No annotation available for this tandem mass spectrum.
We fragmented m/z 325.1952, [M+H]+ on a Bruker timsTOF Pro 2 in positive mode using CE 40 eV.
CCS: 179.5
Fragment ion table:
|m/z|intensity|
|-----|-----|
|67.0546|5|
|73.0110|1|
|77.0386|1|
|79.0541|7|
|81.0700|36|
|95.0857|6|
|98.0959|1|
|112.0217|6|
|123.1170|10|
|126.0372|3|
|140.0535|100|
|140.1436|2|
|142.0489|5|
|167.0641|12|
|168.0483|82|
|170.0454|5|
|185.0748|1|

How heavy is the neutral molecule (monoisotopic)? 324.1871
How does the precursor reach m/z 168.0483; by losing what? C9H19NO
Proposed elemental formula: C17H28N2O2S
Sum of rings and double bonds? 5
Structural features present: amide, alcohol, thiazole
Tentative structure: Cc1csc(CCCC(=O)NC(C(C)C)C2(CO)CCC2)n1
Annotated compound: N-{1-[1-(hydroxymethyl)cyclobutyl]-2-methylpropyl}-4-(4-methyl-1,3-thiazol-2-yl)butanamide
